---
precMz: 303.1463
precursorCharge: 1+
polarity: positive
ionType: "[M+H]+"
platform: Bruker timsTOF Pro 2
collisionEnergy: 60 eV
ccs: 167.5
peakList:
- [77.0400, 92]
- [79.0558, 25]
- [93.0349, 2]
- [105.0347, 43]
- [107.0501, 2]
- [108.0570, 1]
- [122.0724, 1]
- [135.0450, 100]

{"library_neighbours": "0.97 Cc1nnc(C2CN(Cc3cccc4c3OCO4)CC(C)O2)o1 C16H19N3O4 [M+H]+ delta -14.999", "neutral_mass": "302.1379", "formula": "C15H18N4O3", "fragments": "135.0450 C8H7O2+; 105.0347 C7H5O+; 77.0400 C6H5+", "smiles": "c1cc(CNCC2CCC(c3ncn[nH]3)O2)c2c(c1)OCO2"}
